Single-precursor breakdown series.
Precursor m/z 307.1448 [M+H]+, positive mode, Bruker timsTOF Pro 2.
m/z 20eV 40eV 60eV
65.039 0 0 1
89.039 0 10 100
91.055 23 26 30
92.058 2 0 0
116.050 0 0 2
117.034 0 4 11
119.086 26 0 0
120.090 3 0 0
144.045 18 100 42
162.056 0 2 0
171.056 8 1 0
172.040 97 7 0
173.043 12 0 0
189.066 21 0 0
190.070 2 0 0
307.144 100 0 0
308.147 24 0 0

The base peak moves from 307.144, C19H19N2O2+, at the lowest energy to 89.039, C7H5+, at the highest.
Fragments	189.066 C10H9N2O2+; 172.040 C10H6NO2+; 144.045 C9H6NO+; 119.086 C9H11+; 91.055 C7H7+; 89.039 C7H5+
Formula	C19H18N2O2
Smiles	C(=O)(NCC(C)c1ccccc1)c1cc2ccccc2c(=O)[nH]1
